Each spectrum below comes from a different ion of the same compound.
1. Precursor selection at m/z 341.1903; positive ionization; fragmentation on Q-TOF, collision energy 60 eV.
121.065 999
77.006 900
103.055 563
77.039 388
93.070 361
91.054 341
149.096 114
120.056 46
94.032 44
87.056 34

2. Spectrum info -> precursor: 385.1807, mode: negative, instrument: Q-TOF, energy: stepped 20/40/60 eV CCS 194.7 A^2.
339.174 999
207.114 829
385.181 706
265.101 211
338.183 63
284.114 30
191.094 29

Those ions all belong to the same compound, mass 340.1830 from 341.1903 as [M+H]+; 340.1825 from 385.1807 as [M+HCOO]-.
- Which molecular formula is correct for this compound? C17H28N2O3S
- Assign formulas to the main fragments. from the [M+H]+ precursor, 121.065 C8H9O+, 103.055 C8H7+, 93.070 C7H9+, 77.039 C6H5+, 77.006 C2H5OS+
- SMILES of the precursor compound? CCOc1cccc(C(C)NC(=O)NCCS(=O)C(C)(C)C)c1
